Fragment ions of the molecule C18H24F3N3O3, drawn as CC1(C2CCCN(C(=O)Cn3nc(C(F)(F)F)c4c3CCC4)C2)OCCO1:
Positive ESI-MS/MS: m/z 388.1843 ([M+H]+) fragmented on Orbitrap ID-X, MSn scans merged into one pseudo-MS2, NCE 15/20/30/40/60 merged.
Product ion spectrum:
|MZ|Rel. Int.|Annotation|
|:---|:---|:---|
|326.147|1000|C16H19F3N3O+|
|189.063|966|C8H8F3N2+|
|110.096|692|C7H12N+|
|122.096|293|C8H12N+|
|111.080|259|C7H11O+|
|388.184|246|C18H25F3N3O3+|
|43.018|169|C2H3O+|
|150.091|146|C9H12NO+|
|93.070|120|C7H9+|
|155.106|111|C9H15O2+|
|94.065|105|C6H8N+|
|148.037|80||
|344.158|80|C16H21F3N3O2+|
|55.054|59|C4H7+|
|141.026|54|C6H3F2N2+|
|91.054|51|C7H7+|
|141.051|48||
|161.032|46|C6H4F3N2+|
|67.054|45|C5H7+|
|129.038|42||
